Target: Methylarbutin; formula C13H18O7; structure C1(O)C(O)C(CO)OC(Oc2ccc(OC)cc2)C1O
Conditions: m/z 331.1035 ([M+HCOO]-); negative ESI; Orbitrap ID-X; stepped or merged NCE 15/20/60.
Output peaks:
strong (>30%): 44.998
medium (5-30%): 161.045 331.103
